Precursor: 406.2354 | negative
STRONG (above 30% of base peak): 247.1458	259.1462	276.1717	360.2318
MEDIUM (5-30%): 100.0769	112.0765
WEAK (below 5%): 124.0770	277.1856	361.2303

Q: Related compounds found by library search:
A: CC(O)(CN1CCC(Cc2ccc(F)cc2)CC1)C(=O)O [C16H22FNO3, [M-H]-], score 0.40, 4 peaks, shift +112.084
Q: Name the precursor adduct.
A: [M+HCOO]-
Q: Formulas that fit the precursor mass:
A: C20H31N3O3 (+1.8 ppm), C18H28FN7 (-5.1 ppm), C18H30F3N3O (+8.6 ppm); 20 CHNOPSFCl formulas within 10 ppm
Q: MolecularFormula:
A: C20H31N3O3
Q: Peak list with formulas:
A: 360.2318 C20H30N3O3-, 276.1717 C15H22N3O2-, 259.1462 C15H19N2O2-, 247.1458 C14H19N2O2-, 112.0765 C6H10NO-
Q: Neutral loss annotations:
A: CH2O2 (formic acid from the adduct) to 360.2318
Q: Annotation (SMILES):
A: COc1ccccc1N1CCC(NC(=O)CCNC(=O)CC(C)C)CC1
Q: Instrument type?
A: Bruker timsTOF Pro 2
Q: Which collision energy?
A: 40 eV
Q: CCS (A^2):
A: 202.9
